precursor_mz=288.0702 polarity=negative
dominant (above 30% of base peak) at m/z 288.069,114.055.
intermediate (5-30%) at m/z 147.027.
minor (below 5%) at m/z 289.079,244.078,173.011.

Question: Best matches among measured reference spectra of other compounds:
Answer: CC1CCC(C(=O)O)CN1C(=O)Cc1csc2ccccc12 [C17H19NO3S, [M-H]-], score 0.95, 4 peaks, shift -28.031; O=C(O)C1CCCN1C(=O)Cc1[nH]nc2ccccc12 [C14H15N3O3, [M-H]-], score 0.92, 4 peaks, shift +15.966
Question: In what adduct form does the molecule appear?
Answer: [M-H]-
Question: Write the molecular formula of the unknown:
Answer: C15H15NO3S
Question: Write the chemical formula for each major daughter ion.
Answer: 244.078 C14H14NOS-, 147.027 C9H7S-, 114.055 C5H8NO2-
Question: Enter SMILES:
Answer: O=C(O)C1CCN(C(=O)Cc2csc3ccccc23)C1
Question: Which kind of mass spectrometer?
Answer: Bruker timsTOF Pro 2
Question: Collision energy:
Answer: 20 eV
Question: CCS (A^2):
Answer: 179.2
